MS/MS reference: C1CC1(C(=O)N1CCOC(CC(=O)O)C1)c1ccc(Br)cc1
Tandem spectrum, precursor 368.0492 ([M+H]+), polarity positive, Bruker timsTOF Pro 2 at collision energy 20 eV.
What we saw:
115.054 [2],
116.063 [39],
128.071 [17],
149.024 [3],
194.981 [100],
218.080 [2],
222.976 [81],
340.054 [8],
368.050 [38]
CCS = 174.8
